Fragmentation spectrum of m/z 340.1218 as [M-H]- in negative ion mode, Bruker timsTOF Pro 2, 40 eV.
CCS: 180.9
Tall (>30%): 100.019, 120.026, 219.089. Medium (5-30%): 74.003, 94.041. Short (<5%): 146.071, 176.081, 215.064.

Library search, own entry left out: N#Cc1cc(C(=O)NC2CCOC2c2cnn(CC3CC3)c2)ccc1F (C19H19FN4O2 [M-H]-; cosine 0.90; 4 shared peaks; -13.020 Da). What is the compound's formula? C17H16FN5O2. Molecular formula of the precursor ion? C17H15FN5O2-. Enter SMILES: N#Cc1cc(C(=O)NC2CCOCC2Nc2ccncn2)ccc1F.
